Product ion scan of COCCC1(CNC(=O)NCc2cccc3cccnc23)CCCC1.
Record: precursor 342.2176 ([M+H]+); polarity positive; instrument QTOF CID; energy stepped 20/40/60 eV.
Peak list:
mass=109.102;height=0.03 mass=115.055;height=0.03 mass=141.058;height=0.04 mass=142.066;height=1.00 mass=158.155;height=0.16 mass=159.092;height=0.04 mass=185.072;height=0.43 mass=342.218;height=0.14
Collision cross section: 184.3
